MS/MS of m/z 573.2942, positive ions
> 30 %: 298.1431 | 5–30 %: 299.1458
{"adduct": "[2M+Na]+", "formula": "C16H21NO3", "instrument": "Bruker timsTOF Pro 2", "collision_energy": "40 eV", "ccs": "243.0"}
